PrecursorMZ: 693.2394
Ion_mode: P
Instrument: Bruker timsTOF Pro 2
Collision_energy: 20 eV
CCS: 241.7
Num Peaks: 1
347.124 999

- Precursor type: [2M+H]+
- What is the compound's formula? C15H20F2N2O3S
- Composition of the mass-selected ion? C30H41F4N4O6S2+
